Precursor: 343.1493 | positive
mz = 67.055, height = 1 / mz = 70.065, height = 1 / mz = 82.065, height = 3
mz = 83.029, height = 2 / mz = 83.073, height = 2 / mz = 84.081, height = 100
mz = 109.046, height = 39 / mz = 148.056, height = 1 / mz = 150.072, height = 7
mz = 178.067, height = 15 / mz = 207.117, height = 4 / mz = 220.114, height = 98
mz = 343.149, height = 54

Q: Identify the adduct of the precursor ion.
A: [M+H]+
Q: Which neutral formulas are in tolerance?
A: C16H23FN2O3S (+2.0 ppm), C17H16F2N6 (+4.6 ppm), C16H23F5S (-6.0 ppm); 66 CHNOPSFCl formulas within 10 ppm
Q: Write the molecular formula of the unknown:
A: C16H23FN2O3S
Q: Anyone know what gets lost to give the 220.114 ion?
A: C3H9NO2S
Q: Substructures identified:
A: amide, sulfonamide, benzene ring, piperidine, aryl fluoride
Q: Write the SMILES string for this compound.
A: CCS(=O)(=O)N(C)C1CCN(C(=O)Cc2cccc(F)c2)CC1
Q: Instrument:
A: Bruker timsTOF Pro 2
Q: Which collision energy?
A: stepped 20/40/60 eV
Q: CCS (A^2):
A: 174.3
